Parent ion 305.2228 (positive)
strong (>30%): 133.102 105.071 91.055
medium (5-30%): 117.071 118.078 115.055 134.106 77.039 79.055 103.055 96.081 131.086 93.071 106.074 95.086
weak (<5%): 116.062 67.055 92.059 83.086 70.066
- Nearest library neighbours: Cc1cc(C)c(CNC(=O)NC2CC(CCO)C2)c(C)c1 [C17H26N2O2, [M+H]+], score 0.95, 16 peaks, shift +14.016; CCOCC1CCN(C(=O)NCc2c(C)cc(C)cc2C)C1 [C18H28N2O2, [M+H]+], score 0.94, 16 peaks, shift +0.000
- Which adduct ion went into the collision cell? [M+H]+
- Candidate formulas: C18H28N2O2 (+1.5 ppm), C15H29FN2O3 (-2.3 ppm), C16H33O3P (-4.0 ppm), C15H32N2O2S (-9.6 ppm); 9 CHNOPSFCl formulas within 10 ppm
- From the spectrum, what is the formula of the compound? C18H28N2O2
- Precursor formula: C18H29N2O2+
- Substructure-indicative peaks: 91.055 = benzyl/tropylium; 77.039 = phenyl
- SMILES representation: Cc1cc(C)c(CNC(=O)N2CCC(C)(CO)CC2)c(C)c1
- What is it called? 4-(hydroxymethyl)-4-methyl-N-[(2,4,6-trimethylphenyl)methyl]piperidine-1-carboxamide
- Which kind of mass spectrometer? Bruker timsTOF Pro 2
- Energy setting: 60 eV
- Collision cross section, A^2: 178.0
